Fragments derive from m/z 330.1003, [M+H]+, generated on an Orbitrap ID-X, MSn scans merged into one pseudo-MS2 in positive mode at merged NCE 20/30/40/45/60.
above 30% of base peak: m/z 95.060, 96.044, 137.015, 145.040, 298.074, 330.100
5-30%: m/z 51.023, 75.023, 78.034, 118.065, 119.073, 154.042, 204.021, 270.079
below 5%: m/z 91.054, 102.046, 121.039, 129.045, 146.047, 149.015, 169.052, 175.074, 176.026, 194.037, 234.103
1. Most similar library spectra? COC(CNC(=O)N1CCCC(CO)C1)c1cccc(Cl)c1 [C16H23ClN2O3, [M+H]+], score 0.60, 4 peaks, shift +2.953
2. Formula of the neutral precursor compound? C17H16ClN3O2
3. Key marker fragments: 91.054 = benzyl/tropylium
4. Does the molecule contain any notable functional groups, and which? methoxy, benzene ring, pyridine, pyrimidine, aryl chloride
5. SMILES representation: COC(CNc1cc(=O)n2ccccc2n1)c1ccccc1Cl
